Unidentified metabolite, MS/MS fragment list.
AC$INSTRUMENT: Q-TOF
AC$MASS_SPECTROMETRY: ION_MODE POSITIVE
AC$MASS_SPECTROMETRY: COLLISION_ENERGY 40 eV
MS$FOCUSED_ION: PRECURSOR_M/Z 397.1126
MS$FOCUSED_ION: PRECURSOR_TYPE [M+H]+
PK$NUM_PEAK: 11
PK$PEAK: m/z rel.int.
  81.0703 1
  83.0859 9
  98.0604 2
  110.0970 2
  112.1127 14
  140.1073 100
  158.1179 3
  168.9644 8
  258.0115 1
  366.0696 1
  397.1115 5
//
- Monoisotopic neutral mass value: 396.1049
- Parent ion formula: C18H26BrN2O3+
- what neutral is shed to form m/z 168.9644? C11H20N2O3
- Give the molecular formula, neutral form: C18H25BrN2O3
- Elucidated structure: CC1CC(C(=O)N(CCC(=O)O)Cc2cccc(Br)c2)CCN1C
